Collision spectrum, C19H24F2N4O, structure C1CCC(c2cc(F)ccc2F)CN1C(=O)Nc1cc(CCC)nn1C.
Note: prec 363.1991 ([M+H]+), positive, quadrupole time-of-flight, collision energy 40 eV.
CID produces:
124.0512; 17% <C5H6N3O+>
127.0362; 4% <C7H5F2+>
166.0984; 100% <C8H12N3O+>
198.1095; 6% <C11H14F2N+>
CCS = 191.1
